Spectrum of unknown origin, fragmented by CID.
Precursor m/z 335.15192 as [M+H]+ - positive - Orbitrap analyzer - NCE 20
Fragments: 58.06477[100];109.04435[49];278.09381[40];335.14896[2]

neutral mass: 334.1441
precursor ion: C16H20FN4O3+
fragments: 278.09381 C13H13FN3O3+; 109.04435 C7H6F+; 58.06477 C3H8N+
diagnostic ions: 109.04435 = fluorobenzyl
formula: C16H19FN4O3
rdbe: 9
groups: amide, phenol, primary amine, benzene ring, pyrimidine, aryl fluoride
smiles: Cn1c(C(C)(C)N)nc(C(=O)NCc2ccc(F)cc2)c(O)c1=O
